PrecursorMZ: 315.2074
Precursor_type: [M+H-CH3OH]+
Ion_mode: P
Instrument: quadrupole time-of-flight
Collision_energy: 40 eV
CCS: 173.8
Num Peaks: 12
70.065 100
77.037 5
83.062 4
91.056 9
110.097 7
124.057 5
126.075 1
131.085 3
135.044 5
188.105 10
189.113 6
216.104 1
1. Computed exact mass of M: 346.2256
2. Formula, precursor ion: C19H27N2O2+
3. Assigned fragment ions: 189.113 C12H15NO+, 188.105 C12H14NO+, 110.097 C7H12N+, 83.062 C4H7N2+, 77.037 C6H5+, 70.065 C4H8N+
4. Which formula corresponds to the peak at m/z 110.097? C7H12N+
5. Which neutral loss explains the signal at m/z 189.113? C7H12NO
6. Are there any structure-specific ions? 77.037 = phenyl; 70.065 = pyrrolinium (proline/pyrrolidine immonium)
7. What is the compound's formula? C20H30N2O3
8. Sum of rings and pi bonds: 7
9. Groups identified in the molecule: amide; methoxy; benzene ring; pyrrolidine
10. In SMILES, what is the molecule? COC(CNC(=O)C1CCCN1C(=O)Cc1ccccc1)C(C)(C)C
